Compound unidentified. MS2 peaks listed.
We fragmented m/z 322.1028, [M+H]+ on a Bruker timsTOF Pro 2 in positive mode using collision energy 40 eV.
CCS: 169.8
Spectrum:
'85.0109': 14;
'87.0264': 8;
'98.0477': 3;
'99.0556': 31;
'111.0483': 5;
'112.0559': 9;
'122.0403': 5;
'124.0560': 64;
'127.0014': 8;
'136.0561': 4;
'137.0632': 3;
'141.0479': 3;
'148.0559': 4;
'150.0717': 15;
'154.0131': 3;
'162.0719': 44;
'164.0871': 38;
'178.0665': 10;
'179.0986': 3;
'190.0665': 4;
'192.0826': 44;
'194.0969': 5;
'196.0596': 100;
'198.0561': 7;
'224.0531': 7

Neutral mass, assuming [M+H]+: 322.1028 - 1.0073 = 321.0955 Da.
Elemental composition C15H16FN3O2S (+2.5 ppm, RDBE 9), picked from 63 formulas within 10 ppm.
The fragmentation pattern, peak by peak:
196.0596 C10H11FNS+, loss of C5H6N2O2
192.0826 C11H11FNO+, loss of C4H6N2OS
164.0871 C10H11FN+, loss of C5H6N2O2S
162.0719 C10H9FN+, loss of C5H8N2O2S
124.0560 C7H7FN+, loss of C8H10N2O2S
These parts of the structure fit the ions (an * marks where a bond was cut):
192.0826 *C1CCCN(c2cccc(F)c2)C1=O
124.0560 *CN(*)c1cccc(F)c1
The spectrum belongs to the C15H16FN3O2S compound Cc1nc(CSC2CCCN(c3cccc(F)c3)C2=O)no1.
